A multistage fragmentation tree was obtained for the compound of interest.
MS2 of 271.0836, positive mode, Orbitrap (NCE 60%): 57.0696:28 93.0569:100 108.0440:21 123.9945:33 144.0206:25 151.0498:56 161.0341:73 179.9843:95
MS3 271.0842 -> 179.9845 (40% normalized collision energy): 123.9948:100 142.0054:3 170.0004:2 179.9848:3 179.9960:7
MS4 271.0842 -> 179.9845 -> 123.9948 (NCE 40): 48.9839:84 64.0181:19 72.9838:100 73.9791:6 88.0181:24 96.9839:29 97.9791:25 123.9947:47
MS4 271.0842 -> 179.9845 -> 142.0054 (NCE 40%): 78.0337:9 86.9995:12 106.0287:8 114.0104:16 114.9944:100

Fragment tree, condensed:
C12H16ClN2O3+ -(C4H13NO)-> C8H3ClNO2+ -(C2O2)-> C6H3ClN+
Ionization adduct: [M+H]+
What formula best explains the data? C12H15ClN2O3
Structural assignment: CC(C)(C)NC(=O)Nc1cc(C(=O)O)ccc1Cl
So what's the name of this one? 3-[(tert-butylcarbamoyl)amino]-4-chlorobenzoic acid
